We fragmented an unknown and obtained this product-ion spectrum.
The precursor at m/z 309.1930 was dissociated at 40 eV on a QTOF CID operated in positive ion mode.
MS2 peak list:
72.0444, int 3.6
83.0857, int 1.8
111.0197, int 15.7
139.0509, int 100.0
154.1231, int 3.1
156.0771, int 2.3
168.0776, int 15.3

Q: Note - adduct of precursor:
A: [M+H]+
Q: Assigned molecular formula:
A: C15H24N4O3
Q: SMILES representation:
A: CCOc1cc(C(=O)NCCC(=O)NC2CCCCC2)n[nH]1
